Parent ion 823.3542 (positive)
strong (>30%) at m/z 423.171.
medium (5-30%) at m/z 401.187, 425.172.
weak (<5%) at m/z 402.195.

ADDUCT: [2M+Na]+
NEUTRAL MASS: 400.1821
FORMULA: C22H28N2O3S
PRECURSOR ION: C44H56N4NaO6S2+
FRAGMENTS: 423.171 C22H28N2NaO3S+
INSTRUMENT: Bruker timsTOF Pro 2
COLLISION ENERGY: 40 eV
CCS: 290.0
